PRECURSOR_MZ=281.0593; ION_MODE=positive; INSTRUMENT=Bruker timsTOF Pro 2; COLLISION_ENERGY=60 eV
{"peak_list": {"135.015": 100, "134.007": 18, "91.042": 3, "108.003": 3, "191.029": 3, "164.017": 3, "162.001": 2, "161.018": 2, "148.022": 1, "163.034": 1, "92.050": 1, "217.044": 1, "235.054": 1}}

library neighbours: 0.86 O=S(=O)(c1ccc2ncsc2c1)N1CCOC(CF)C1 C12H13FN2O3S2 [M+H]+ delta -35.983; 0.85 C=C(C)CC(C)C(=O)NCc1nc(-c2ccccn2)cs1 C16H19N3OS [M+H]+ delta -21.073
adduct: [M+H]+
candidate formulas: C12H12N2O4S (+0.9 ppm), C7H15F2O7P (-1.2 ppm), C9H13FN2O5S (-3.2 ppm), C12H9FN2O5 (+8.8 ppm); 51 CHNOPSFCl formulas within 10 ppm
formula: C12H12N2O4S
fragments: 191.029 C9H7N2OS+; 135.015 C7H5NS+; 134.007 C7H4NS+
smiles: CC(O)(CNC(=O)c1cnc2ccsc2c1)C(=O)O
